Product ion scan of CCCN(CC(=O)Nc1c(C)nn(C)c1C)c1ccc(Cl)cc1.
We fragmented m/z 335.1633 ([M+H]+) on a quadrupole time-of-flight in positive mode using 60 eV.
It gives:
          mz Relative (%)
     77.0398            5
     80.0509            4
     95.0617           10
    104.0504            8
    105.0582           13
    107.0613            5
    109.0769           19
    111.0004            7
    112.0082            9
    121.0772            7
    124.0877            4
    126.1035            4
    138.1033           13
    140.0270          100
    152.0827            9
    154.0426           17
